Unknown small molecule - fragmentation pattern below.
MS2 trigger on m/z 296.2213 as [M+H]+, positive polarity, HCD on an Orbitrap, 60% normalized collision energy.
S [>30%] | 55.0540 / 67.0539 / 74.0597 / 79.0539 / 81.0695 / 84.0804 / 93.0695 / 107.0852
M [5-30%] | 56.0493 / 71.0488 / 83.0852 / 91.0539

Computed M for [M+H]+: 296.2213 - 1.0073 = 295.2140
How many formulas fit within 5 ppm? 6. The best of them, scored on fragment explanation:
C11H30N5O2P +1.1 ppm, 41%
C15H31F2NS -1.7 ppm, 30%
C17H29NO3 -2.4 ppm, 100%
C10H26FN7O2 +2.8 ppm, 41%
C10H29N7OS -4.8 ppm, 41%
C17H29NO3 was retained as the molecular formula: -2.4 ppm, RDBE 4, best fragment agreement.
My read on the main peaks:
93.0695 C7H9+, loss of C10H21NO3
81.0695 C6H9+, loss of C11H21NO3
79.0539 C6H7+, loss of C11H23NO3
67.0539 C5H7+, loss of C12H23NO3
55.0540 C4H7+, loss of C13H23NO3
Confirmed: CC(O)(CC(=O)NC1CCOC2(CCCCC2)C1)C1CC1 (C17H29NO3).
